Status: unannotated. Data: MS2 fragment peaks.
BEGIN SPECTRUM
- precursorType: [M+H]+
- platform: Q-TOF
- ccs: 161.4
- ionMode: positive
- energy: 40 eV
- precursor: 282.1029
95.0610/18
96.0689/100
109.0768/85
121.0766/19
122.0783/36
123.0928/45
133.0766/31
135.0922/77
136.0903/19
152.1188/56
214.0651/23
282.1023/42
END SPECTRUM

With [M+H]+ as the ion type, we get M = 282.1029 - 1.0073 = 281.0956.
Tolerance 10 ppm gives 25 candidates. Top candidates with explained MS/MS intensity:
C8H16FN5O3S -0.6 ppm, 94%
C11H15N5O2S +3.5 ppm, 100%
C13H13F2N3O2 -7.0 ppm, 95%
C8H13F2N5O4 +7.3 ppm, 94%
C6H15F4N5OS +8.1 ppm, 95%
With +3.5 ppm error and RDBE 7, C11H15N5O2S fits the fragments better than the alternatives.
Breaking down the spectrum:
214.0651 C8H12N3O2S+, loss of C3H4N2
152.1188 C8H14N3+, loss of C3H2N2O2S
135.0922 C8H11N2+, loss of C3H5N3O2S
133.0766 C8H9N2+, loss of C3H7N3O2S
123.0928 C7H11N2+, loss of C4H5N3O2S
121.0766 C7H9N2+, loss of C4H7N3O2S
109.0768 C6H9N2+, loss of C5H7N3O2S
96.0689 C5H8N2+, loss of C6H8N3O2S
95.0610 C5H7N2+, loss of C6H9N3O2S
Structural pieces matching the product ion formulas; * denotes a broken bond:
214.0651 *S(=O)(=O)NC1CCc2nc(C)cn2C1
152.1188 *NC1CCc2nc(C)cn2C1
135.0922 *C1CCc2nc(C)cn2C1
133.0766 *C1CCc2nc(C)cn2C1
ID: Cc1cn2c(n1)CCC(NS(=O)(=O)c1c[nH]cn1)C2  FORMULA: C11H15N5O2S
Why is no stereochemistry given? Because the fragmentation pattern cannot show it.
